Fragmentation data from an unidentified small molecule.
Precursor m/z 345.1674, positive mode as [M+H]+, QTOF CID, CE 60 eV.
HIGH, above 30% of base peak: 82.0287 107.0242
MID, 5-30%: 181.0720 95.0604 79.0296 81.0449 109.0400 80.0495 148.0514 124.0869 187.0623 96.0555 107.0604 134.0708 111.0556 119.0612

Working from [M+H]+: M = 345.1674 - 1.0073 = 344.1601 Da.
Accurate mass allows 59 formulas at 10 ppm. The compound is C16H20N6O3 (+1.3 ppm, 10 rings plus double bonds).
Fragment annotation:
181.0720 C7H9N4O2+, loss of C9H12N2O
148.0514 C7H6N3O+, loss of C9H15N3O2
109.0400 C5H5N2O+, loss of C11H16N4O2
107.0242 C5H3N2O+, loss of C11H18N4O2
95.0604 C5H7N2+, loss of C11H14N4O3
82.0287 C4H4NO+, loss of C12H17N5O2
81.0449 C4H5N2+, loss of C12H16N4O3
80.0495 C5H6N+, loss of C11H15N5O3
79.0296 C4H3N2+, loss of C12H18N4O3
Substructures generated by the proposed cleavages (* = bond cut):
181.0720 *N(*)c1c(C#N)c(=O)n(C)c(=O)n1C
148.0514 *c1nc(C2CCCN(*)C2)no1
109.0400 *C(*)c1noc(CC)n1
107.0242 *C(*)c1noc(CC)n1
This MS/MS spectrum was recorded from C(C)c1nc(C2CCCN(c3c(C#N)c(=O)n(C)c(=O)n3C)C2)no1, which has the formula C16H20N6O3.
